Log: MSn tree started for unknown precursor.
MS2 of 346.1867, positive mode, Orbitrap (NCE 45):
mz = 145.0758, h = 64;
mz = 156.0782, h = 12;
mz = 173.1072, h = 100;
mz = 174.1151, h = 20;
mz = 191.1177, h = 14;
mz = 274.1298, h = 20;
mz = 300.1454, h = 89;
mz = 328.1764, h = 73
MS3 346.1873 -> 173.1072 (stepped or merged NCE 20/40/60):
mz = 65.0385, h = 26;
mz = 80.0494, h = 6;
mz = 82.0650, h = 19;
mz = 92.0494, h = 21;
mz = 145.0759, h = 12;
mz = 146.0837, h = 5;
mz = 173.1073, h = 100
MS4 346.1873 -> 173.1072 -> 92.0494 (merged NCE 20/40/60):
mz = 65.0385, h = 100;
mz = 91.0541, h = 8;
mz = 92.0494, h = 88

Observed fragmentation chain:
C17H24N5O3+ -(C6H11N3O3)-> C11H13N2+ -(C5H7N)-> C6H6N+
Adduct	[M+H]+
Formula	C17H23N5O3
Smiles	COc1cc(OC)nc(NCc2ccnc(N3CCCC(O)C3)c2)n1
